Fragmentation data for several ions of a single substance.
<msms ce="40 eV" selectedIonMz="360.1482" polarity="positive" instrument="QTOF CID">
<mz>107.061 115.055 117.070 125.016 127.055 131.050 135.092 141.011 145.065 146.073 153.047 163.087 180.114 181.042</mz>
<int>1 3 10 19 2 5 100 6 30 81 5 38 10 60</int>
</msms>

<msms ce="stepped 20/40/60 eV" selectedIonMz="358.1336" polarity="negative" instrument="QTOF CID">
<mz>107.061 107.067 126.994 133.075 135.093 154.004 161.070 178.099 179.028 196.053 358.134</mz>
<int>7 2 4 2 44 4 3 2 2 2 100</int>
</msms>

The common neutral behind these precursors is 359.1409 from 360.1482 as [M+H]+, 359.1409 from 358.1336 as [M-H]-.
{"formula": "C19H22ClN3O2", "fragments": "from the [M-H]- precursor, 135.093 C8H11N2-, 126.994 C6H4ClO-, 107.061 C6H7N2-", "smiles": "O=C(Cc1n[nH]c2c1CCCC2)NC1CCCOc2c(Cl)cccc21"}
